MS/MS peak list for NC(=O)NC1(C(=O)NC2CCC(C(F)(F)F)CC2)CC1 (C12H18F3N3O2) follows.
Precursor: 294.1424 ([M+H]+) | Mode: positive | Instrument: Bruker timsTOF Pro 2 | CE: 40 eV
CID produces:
82.029; 20 [C4H4NO+]
83.061; 8 [C4H7N2+]
84.045; 77 [C4H6NO+]
91.055; 8
95.031; 2
99.056; 100 [C4H7N2O+]
109.044; 17 [C7H6F+]
110.024; 5 [C5H4NO2+]
111.061; 36 [C7H8F+]
127.051; 24 [C5H7N2O2+]
131.067; 61 [C7H9F2+]
151.073; 8 [C7H10F3+]
168.100; 28 [C7H13F3N+]
206.116; 4 [C10H15F3N+]
251.137; 2 [C11H18F3N2O+]
Collision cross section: 169.2
